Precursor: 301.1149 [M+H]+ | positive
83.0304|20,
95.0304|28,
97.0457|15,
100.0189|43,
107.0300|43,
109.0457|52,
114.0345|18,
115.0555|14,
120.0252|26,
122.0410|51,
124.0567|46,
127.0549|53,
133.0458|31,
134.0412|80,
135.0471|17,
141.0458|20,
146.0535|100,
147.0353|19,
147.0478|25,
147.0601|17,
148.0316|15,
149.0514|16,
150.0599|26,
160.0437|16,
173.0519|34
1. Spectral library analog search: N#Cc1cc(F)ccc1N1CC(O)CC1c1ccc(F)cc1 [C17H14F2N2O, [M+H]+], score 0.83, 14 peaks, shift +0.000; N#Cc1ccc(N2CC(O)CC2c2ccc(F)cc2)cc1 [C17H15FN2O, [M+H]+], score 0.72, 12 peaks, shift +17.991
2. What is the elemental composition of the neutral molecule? C17H14F2N2O
3. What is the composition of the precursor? C17H15F2N2O+
4. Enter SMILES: N#Cc1c(F)cccc1N1CC(O)CC1c1cccc(F)c1
5. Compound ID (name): 2-fluoro-6-[2-(3-fluorophenyl)-4-hydroxypyrrolidin-1-yl]benzonitrile
6. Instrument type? Bruker timsTOF Pro 2
7. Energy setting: 60 eV
8. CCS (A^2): 162.8
